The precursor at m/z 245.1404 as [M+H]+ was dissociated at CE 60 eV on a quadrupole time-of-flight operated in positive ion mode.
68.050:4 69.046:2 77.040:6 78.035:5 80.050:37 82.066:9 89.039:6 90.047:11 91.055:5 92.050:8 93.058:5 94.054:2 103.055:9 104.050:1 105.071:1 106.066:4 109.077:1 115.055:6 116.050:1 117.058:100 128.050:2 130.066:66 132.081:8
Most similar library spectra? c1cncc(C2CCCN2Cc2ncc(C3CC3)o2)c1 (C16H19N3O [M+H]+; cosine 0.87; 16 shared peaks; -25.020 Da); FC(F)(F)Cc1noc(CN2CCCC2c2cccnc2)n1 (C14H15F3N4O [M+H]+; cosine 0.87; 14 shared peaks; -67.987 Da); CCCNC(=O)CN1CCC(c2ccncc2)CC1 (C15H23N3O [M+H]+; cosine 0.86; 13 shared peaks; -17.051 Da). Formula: C13H16N4O. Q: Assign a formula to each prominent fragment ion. 130.066 C9H8N+, 117.058 C8H7N+, 80.050 C5H6N+. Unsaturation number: 8. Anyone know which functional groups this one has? tertiary amine, pyridine, pyrrolidine. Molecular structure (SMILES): Cc1noc(CN2CCCC2c2cccnc2)n1.
